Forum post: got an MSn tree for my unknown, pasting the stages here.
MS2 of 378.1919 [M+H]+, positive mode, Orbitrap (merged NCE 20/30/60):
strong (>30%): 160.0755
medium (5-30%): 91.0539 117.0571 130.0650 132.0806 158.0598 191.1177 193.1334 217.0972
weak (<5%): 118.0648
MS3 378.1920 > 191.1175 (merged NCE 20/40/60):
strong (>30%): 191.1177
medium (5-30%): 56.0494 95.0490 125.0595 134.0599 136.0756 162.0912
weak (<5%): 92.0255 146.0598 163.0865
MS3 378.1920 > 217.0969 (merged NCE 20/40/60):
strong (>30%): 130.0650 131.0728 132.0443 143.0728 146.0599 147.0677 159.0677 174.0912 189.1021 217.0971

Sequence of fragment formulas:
C21H24N5O2+ -(C10H9N3O)-> C11H15N2O+
C21H24N5O2+ -(C9H11N3)-> C12H13N2O2+
formula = C21H23N5O2
smiles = COc1cccc(N2CCN(C(=O)c3cn(-c4ccc(C)cc4)nn3)CC2)c1
